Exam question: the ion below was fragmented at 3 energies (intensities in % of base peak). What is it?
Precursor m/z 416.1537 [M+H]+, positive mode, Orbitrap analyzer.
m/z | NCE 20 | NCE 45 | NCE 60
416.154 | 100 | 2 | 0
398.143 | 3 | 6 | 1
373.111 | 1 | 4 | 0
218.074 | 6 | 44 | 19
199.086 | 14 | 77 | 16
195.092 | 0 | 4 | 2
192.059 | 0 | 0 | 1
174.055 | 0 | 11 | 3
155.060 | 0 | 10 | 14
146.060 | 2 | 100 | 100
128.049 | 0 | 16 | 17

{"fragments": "218.074 C11H12N3S+, 199.086 C12H11N2O+, 155.060 C10H7N2+, 128.049 C9H6N+", "formula": "C23H21N5OS", "smiles": "Cc1csc(-c2ccc(N3CCN(C(=O)c4ccc5ccccc5n4)CC3)nc2)n1", "name": "2-{4-[5-(4-METHYL-1,3-THIAZOL-2-YL)PYRIDIN-2-YL]PIPERAZINE-1-CARBONYL}QUINOLINE"}
